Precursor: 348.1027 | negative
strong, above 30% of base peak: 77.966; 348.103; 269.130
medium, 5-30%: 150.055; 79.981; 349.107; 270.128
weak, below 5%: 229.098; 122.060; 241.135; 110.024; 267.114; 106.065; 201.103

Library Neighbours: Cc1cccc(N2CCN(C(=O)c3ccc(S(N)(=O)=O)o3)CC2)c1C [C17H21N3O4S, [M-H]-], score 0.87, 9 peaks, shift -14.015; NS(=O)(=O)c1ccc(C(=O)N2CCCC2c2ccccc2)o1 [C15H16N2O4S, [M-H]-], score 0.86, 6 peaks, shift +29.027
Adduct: [M-H]-
Formula: C16H19N3O4S
Smiles: CC1CN(C)c2ccccc2CN1C(=O)c1ccc(S(N)(=O)=O)o1
Name: 5-(1,3-dimethyl-2,3,4,5-tetrahydro-1H-1,4-benzodiazepine-4-carbonyl)furan-2-sulfonamide
Instrument: Bruker timsTOF Pro 2
Collision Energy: 40 eV
Ccs: 181.9
